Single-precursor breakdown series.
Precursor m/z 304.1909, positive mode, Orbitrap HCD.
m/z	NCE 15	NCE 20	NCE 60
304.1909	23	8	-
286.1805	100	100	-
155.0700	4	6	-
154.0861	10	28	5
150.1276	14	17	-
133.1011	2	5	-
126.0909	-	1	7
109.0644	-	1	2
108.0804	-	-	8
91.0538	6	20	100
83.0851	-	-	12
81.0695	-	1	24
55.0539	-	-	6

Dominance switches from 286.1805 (C18H24NO2+) to 91.0538 (C7H7+) across the collision energy range.
- State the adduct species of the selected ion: [M+H]+
- Major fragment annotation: 286.1805 C18H24NO2+, 154.0861 C8H12NO2+, 150.1276 C10H16N+, 91.0538 C7H7+, 83.0851 C6H11+, 81.0695 C6H9+
- What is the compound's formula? C18H25NO3
- Can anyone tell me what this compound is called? 2-[(4-phenylbutan-2-yl)carbamoyl]cyclohexanecarboxylic acid
- SMILES: CC(CCc1ccccc1)NC(=O)C1CCCCC1C(=O)O
